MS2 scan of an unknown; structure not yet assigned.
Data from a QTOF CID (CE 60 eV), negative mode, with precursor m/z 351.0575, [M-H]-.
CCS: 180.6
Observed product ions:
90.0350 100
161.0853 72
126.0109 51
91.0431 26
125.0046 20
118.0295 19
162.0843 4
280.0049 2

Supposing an [M-H]- ion, M works out to 351.0575 + 1.0073 = 352.0648 Da.
Elemental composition C16H17ClN2O3S (-0.2 ppm, RDBE 9), picked from 136 formulas within 10 ppm.
Peak-by-peak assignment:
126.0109 C6H5ClN-, loss of C10H11NO3S
118.0295 C7H4NO-, loss of C9H12ClNO2S
91.0431 C6H5N-, loss of C10H11ClNO3S
90.0350 C6H4N-, loss of C10H12ClNO3S
Structure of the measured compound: N-{3-[(3-chlorophenyl)sulfamoyl]phenyl}butanamide, C16H17ClN2O3S, CCCC(=O)Nc1cccc(S(=O)(=O)Nc2cccc(Cl)c2)c1.
